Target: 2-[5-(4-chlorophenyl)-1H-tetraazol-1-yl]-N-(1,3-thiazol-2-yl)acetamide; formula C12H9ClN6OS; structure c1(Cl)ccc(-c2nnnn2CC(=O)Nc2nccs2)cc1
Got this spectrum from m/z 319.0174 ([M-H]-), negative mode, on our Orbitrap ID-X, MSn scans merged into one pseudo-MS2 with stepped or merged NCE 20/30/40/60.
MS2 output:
41.0031; 0.086 [C2HO-] | 65.0143; 0.108 | 67.0301; 0.049 | 83.9908; 0.090 [C3H2NS-] | 97.9942; 0.048 [C3H2N2S-] | 99.0019; 0.164 [C3H3N2S-] |
111.0007; 0.052 [C6H4Cl-] | 135.9950; 0.045 | 138.9967; 0.095 [C5H3N2OS-] | 151.0066; 1.000 | 153.0109; 0.331 | 154.0075; 0.077 |
179.0123; 0.335 [C7H4ClN4-] | 263.0042; 0.042 | 291.0107; 0.269 | 319.0161; 0.605 [C12H8ClN6OS-]
